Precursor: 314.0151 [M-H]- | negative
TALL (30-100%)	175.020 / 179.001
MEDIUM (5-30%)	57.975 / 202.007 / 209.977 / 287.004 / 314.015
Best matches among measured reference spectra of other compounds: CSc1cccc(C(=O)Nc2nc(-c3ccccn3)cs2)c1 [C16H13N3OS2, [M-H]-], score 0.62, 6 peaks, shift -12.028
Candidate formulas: C9H11F2NO7S (-0.2 ppm), C12H8ClF2N3O3 (+0.5 ppm), C17H11Cl2NO (+1.9 ppm), C15H10ClN3OS (-3.0 ppm), C7H12Cl2FN7S (-3.9 ppm); 36 CHNOPSFCl formulas within 5 ppm
Write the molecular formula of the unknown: C15H10ClN3OS
Connectivity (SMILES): O=C(Nc1nc(-c2ccncc2)cs1)c1cccc(Cl)c1
Which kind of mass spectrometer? Orbitrap ID-X
Energy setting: NCE 45
